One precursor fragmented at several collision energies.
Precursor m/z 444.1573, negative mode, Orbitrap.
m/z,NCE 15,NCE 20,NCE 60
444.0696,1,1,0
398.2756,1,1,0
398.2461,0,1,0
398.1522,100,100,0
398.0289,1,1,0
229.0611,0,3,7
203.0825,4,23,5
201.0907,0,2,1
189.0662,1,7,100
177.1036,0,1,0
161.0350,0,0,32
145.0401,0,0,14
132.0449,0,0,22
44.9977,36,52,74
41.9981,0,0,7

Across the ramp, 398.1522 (C21H21FN3O4-) is the base peak at the low end and 189.0662 (C10H9N2O2-) at the high end.
PRECURSOR_TYPE: [M+HCOO]-. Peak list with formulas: 398.1522 C21H21FN3O4-; 203.0825 C11H11N2O2-; 189.0662 C10H9N2O2-; 161.0350 C8H5N2O2-; 145.0401 C8H5N2O-; 132.0449 C8H6NO-. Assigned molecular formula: C21H22FN3O4. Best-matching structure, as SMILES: CCn1c(=O)c2ccccc2n(CC(=O)NC(C)c2cc(F)ccc2OC)c1=O.
